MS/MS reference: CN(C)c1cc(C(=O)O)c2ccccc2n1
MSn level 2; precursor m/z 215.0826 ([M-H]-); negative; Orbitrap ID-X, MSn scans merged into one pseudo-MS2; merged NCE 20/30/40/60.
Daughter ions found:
128.0504:157 140.0504:21 142.0661:195 143.0612:77 144.0452:39 155.0607:20 167.0612:488 169.0405:36 169.0769:226 171.0564:28 171.0926:999 215.0827:128
